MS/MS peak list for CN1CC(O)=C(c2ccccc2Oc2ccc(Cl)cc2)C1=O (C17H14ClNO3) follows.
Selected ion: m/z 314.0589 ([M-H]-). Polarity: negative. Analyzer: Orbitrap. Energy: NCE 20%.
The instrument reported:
INTENSE (> 30 %): 243.0207,314.0579
MODERATE (5–30 %): 126.9949,256.0524
FAINT (≤ 5 %): 220.0160,227.0258,299.0342
